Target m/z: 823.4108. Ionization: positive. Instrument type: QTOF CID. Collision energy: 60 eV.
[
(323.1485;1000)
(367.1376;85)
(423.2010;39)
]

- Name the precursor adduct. [2M+Na]+
- What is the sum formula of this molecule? C21H28N4O4
- Best-matching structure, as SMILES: Cc1noc(-c2ccc(C(=O)NC3(C)CCN(C(=O)OC(C)(C)C)CC3)cc2)n1
- Any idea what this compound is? tert-butyl 4-methyl-4-[4-(3-methyl-1,2,4-oxadiazol-5-yl)benzamido]piperidine-1-carboxylate
